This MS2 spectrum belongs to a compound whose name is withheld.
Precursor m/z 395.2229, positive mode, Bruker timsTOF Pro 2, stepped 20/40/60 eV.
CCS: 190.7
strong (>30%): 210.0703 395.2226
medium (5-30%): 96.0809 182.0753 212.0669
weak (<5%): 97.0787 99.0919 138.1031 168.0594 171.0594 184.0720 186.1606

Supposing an [M+H]+ ion, M works out to 395.2229 - 1.0073 = 394.2156 Da.
At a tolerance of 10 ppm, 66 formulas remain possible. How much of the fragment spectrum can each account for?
C18H30N6O2S +1.3 ppm, 98%
C15H31FN6O3S -1.6 ppm, 94%
C14H30N6O7 -5.0 ppm, 93%
Most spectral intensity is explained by C18H30N6O2S; it sits at +1.3 ppm with RDBE 7.
Diagnostic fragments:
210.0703 C9H12N3OS+, loss of C9H19N3O
182.0753 C8H12N3S+, loss of C10H19N3O2
171.0594 C7H11N2OS+, loss of C11H20N4O
99.0919 C5H11N2+, loss of C13H20N4O2S
96.0809 C6H10N+, loss of C12H21N5O2S
With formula C18H30N6O2S, the structure that explains the spectrum is CC(C)NC(=O)CN1CCN(C(=O)CSc2nnc3n2CCCCC3)CC1.
